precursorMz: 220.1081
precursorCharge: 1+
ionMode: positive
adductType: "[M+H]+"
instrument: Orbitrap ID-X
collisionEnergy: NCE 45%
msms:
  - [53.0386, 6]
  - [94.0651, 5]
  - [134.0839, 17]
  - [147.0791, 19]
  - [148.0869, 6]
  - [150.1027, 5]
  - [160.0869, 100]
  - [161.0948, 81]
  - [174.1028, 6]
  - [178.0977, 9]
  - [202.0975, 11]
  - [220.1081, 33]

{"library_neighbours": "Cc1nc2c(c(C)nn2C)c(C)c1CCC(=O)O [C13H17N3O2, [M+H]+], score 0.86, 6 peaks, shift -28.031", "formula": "C11H13N3O2", "fragments": "161.0948 C9H11N3+; 160.0869 C9H10N3+; 147.0791 C8H9N3+", "name": "3-{5,7-dimethylpyrazolo[1,5-a]pyrimidin-6-yl}propanoic acid", "smiles": "Cc1nc2ccnn2c(C)c1CCC(=O)O"}
